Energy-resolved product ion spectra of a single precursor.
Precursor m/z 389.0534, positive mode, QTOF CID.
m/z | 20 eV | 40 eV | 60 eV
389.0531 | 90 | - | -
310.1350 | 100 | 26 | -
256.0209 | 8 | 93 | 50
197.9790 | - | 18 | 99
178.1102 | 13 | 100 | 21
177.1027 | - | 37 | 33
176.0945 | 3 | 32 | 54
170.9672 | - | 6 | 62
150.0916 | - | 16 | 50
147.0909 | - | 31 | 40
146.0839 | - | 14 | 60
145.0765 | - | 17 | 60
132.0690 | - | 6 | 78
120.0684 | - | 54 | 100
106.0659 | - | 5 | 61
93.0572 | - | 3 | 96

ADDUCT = [M+H]+
FRAGMENTS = 310.1350 C15H22N2O3S+, 256.0209 C10H13BrN2O+, 197.9790 C7H7BrN2+, 178.1102 C10H14N2O+, 177.1027 C10H13N2O+, 176.0945 C10H12N2O+, 147.0909 C9H11N2+, 146.0839 C9H10N2+
FORMULA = C15H21BrN2O3S
SMILES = S(=O)(=O)(CCCC=C)Nc1cc(N2CCOCC2)ccc1Br
